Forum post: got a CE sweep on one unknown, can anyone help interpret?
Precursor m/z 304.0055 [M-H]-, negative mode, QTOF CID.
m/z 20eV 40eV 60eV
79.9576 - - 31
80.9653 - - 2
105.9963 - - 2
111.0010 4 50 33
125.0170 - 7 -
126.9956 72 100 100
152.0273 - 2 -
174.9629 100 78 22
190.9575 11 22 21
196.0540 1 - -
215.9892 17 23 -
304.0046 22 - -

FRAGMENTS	215.9892 C8H7ClNO2S-; 174.9629 C6H4ClO2S-; 111.0010 C6H4Cl-; 79.9576 O3S-
FORMULA	C11H12ClNO5S
NAME	4-(3-chlorobenzenesulfonyl)morpholine-3-carboxylic acid
SMILES	O=C(O)C1COCCN1S(=O)(=O)c1cccc(Cl)c1
